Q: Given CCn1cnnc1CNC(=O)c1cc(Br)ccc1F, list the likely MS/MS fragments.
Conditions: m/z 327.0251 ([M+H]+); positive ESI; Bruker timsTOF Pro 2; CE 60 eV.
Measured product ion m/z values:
172.9404 / 100 "C6H3BrF+"
200.9356 / 68 "C7H3BrFO+"
94.0216 / 60 "C6H3F+"
110.0711 / 16 "C5H8N3+"
82.0400 / 7 "C3H4N3+"
70.0392 / 6 "C2H4N3+"
98.0707 / 3 "C4H8N3+"
74.0158 / 3
CCS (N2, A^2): 165.8
